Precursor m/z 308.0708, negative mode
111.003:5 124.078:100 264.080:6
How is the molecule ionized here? [M-H]-
Exact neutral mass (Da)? 309.0783
Chemical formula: C13H15N3O4S
Present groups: carboxylic acid; amide; thiazole
Structure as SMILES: CC(C)(C)c1cc(C(=O)NCc2nc(C(=O)O)cs2)no1
Instrument: Bruker timsTOF Pro 2
Collision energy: 20/40/60 eV combined
CCS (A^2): 174.1
